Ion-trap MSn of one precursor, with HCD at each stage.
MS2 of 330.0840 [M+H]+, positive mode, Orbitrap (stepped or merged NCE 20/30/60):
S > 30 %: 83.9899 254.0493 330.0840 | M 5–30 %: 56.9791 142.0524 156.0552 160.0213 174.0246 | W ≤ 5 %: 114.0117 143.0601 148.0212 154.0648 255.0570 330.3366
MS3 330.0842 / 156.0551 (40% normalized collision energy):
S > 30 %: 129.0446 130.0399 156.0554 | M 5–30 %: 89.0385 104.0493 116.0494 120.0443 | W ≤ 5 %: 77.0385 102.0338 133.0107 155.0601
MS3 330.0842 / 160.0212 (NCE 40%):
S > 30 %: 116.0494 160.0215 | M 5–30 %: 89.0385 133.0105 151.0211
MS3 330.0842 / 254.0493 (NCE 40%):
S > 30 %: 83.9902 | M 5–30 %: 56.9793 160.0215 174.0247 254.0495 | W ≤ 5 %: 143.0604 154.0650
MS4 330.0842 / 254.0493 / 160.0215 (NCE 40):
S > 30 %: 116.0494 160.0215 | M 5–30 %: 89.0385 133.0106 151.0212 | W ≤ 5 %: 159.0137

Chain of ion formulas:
C15H16N5S2+, minus C3H8S gives C12H8N5S+
FORMULA: C15H15N5S2
SMILES: CCCSCc1nnc2sc(-c3cc4ccccc4[nH]3)nn12
